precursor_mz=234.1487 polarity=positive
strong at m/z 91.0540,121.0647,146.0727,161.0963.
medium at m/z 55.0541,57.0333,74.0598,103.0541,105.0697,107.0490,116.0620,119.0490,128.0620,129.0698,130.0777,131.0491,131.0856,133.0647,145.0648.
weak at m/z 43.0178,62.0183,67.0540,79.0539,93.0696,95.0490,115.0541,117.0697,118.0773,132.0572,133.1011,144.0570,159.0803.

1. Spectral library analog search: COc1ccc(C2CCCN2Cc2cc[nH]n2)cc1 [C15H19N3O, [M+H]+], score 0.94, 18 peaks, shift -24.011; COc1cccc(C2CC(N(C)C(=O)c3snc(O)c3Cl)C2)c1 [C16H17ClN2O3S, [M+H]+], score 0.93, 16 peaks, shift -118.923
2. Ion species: [M+H]+
3. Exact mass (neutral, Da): 233.1416
4. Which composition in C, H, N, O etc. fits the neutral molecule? C14H19NO2
5. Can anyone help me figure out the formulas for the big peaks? 161.0963 C11H13O+; 146.0727 C10H10O+; 131.0491 C9H7O+; 121.0647 C8H9O+; 119.0490 C8H7O+; 107.0490 C7H7O+; 105.0697 C8H9+; 91.0540 C7H7+
6. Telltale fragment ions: 91.0540 = benzyl/tropylium
7. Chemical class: Tetralins
8. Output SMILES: CCC(=O)NC1CCc2cccc(OC)c2C1
9. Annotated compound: 8-M-PDOT
10. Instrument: Orbitrap ID-X
11. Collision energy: 60% (normalized)
